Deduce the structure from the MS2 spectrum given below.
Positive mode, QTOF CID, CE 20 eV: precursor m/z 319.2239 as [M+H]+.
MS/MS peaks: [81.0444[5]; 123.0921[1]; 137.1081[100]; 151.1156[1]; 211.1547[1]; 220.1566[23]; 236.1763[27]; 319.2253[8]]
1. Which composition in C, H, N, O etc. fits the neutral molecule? C16H26N6O
2. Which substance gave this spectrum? 3-[(2S,4R)-4-methoxy-1-{[1-(2-methylpropyl)-1H-pyrazol-4-yl]methyl}pyrrolidin-2-yl]-4-methyl-4H-1,2,4-triazole
3. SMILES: C1C(OC)CC(c2nncn2C)N1Cc1cnn(CC(C)C)c1
